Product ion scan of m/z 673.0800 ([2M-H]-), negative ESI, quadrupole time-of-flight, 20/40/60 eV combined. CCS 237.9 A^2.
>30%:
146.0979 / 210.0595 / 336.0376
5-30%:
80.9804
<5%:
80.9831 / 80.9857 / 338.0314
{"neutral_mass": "337.0442", "precursor_ion": "C30H29N2O8S4-", "fragments": "336.0376 C15H14NO4S2-, 210.0595 C10H12NO2S-, 146.0979 C10H12N-, 80.9804 C4HS-", "formula": "C15H15NO4S2", "rdbe": "9", "groups": "carboxylic acid; aniline nitrogen; sulfonamide; benzene ring; thiophene", "smiles": "C1CC(C)c2ccccc2N1S(=O)(=O)c1cc(C(=O)O)cs1"}
